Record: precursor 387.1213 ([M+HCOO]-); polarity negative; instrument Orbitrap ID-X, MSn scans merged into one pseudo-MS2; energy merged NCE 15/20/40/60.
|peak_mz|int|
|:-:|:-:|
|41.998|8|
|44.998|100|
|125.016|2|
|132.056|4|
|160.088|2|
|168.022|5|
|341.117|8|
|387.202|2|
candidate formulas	C9H20F2N8S2 (+3.1 ppm), C10H20ClFN6O4 (+3.6 ppm), C18H19ClN4O (-4.8 ppm); 39 CHNOPSFCl formulas within 5 ppm
formula	C18H19ClN4O
fragments	341.117 C18H18ClN4O-; 168.022 C8H7ClNO-; 132.056 C7H6N3-; 41.998 CNO-
diagnostic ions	41.998 = cyanate
name	2-(4-CHLOROPHENYL)-N-(2-{3-ETHYL-3H-IMIDAZO[4,5-B]PYRIDIN-2-YL}ETHYL)ACETAMIDE
smiles	CCn1c(CCNC(=O)Cc2ccc(Cl)cc2)nc2cccnc21
